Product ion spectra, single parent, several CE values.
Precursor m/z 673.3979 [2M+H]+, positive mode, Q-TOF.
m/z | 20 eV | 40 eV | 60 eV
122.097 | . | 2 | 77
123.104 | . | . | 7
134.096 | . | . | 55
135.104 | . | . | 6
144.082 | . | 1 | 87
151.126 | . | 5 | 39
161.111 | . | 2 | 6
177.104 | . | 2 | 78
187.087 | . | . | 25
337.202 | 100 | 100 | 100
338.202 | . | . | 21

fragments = 337.202 C20H25N4O+, 187.087 C11H11N2O+, 177.104 C10H13N2O+, 144.082 C10H10N+, 134.096 C9H12N+, 122.097 C8H12N+
formula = C20H24N4O
smiles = CC(C)(CNC(=O)NCCc1cccc2[nH]ccc12)c1ccncc1
